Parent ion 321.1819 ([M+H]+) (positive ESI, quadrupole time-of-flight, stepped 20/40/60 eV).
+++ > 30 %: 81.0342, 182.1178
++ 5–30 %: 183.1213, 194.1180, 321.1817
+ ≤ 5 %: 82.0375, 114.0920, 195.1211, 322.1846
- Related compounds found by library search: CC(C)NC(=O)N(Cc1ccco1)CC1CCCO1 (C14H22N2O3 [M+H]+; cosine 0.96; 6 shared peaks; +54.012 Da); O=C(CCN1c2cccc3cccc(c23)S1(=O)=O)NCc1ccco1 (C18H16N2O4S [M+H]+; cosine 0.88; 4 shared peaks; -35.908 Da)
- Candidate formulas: C17H24N2O4 (+3.2 ppm), C17H24F4O (-5.3 ppm), C7H23ClF2N10 (-5.5 ppm); 28 CHNOPSFCl formulas within 10 ppm
- What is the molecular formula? C17H24N2O4
- Connectivity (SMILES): o1cccc1CN(CC1CCCO1)C(=O)NC1CC2CCC1O2
